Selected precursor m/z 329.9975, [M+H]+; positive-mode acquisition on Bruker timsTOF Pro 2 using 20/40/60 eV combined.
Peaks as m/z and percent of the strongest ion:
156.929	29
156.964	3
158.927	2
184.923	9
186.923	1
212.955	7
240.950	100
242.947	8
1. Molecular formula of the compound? C12H12BrNO5
2. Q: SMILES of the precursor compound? CC(NC(=O)c1cc(Br)c2c(c1)OCCO2)C(=O)O
3. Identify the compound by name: (2R)-2-[(8-bromo-2,3-dihydro-1,4-benzodioxin-6-yl)formamido]propanoic acid
